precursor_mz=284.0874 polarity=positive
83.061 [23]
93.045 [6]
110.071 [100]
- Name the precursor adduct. [M+H]+
- Give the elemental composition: C12H14FN3O2S
- Give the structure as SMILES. c1(NS(=O)(=O)c2cc(F)ccc2C)cc(C)nn1C
- Instrument: Bruker timsTOF Pro 2
- Energy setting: 60 eV
- Collision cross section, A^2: 160.9
